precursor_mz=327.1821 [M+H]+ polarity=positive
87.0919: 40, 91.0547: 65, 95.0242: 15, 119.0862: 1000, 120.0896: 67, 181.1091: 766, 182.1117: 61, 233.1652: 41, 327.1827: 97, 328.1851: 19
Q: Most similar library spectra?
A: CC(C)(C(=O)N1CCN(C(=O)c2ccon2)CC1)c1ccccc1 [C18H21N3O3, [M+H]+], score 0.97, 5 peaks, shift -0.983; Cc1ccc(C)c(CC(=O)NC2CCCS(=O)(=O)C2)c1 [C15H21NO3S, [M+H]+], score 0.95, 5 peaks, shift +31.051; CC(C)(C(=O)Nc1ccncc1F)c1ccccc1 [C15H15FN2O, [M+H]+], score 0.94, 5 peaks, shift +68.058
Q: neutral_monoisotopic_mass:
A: 326.1743
Q: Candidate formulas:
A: C11H22N10S (-0.4 ppm), C18H22N4O2 (+1.7 ppm), C15H23FN4O3 (-1.8 ppm), C12H24F2N4O4 (-5.3 ppm), C11H27N4O5P (+8.9 ppm); 34 CHNOPSFCl formulas within 10 ppm
Q: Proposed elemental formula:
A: C18H22N4O2
Q: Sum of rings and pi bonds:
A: 10
Q: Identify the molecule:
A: 2-methyl-2-phenyl-1-[4-(1H-pyrazole-4-carbonyl)piperazin-1-yl]propan-1-one
Q: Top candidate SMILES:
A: CC(C)(C(=O)N1CCN(C(=O)c2cn[nH]c2)CC1)c1ccccc1
Q: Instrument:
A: Bruker timsTOF Pro 2
Q: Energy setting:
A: 20 eV
Q: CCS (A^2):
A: 180.8
